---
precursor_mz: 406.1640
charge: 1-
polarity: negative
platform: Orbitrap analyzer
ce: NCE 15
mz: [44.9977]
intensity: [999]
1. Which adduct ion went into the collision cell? [M+HCOO]-
2. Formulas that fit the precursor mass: C16H28FN3OS2 (0.0 ppm), C16H20FN7O2 (-1.3 ppm), C14H29ClFNO6 (-2.6 ppm), C18H24ClN5O (-3.2 ppm); 35 CHNOPSFCl formulas within 5 ppm
3. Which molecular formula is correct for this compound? C18H24ClN5O
4. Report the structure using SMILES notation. O=C(NCCc1cnc2c(Cl)cnn2c1)N1CC(C2CCCCC2)C1
